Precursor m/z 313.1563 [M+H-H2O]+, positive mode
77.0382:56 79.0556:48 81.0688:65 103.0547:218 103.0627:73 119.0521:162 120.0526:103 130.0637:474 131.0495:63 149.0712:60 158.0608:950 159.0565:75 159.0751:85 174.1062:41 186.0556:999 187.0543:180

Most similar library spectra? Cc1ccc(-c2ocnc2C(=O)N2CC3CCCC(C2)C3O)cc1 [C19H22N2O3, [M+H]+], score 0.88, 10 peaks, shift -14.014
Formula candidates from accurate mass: C9H24FN6O4P (+4.6 ppm), C18H22N2O4 (+4.9 ppm), C15H26N2O4S (-5.3 ppm), C14H24FN4O2P (-7.6 ppm), C12H27FN2O5S (-8.7 ppm); 45 CHNOPSFCl formulas within 10 ppm
Elemental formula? C18H22N2O4
Any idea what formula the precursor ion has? C18H21N2O3+
Top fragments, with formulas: 186.0556 C11H8NO2+; 159.0565 C9H7N2O+; 158.0608 C10H8NO+; 149.0712 C8H9N2O+; 130.0637 C9H8N+; 103.0627 C4H9NO2+; 81.0688 C6H9+; 77.0382 C6H5+
List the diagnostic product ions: 77.0382 = phenyl
Translate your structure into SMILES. Cc1ccc(-c2ocnc2C(=O)NCC(O)C2CCOCC2)cc1
Which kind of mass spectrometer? Bruker timsTOF Pro 2
Collision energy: 40 eV
Collision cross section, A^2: 172.2
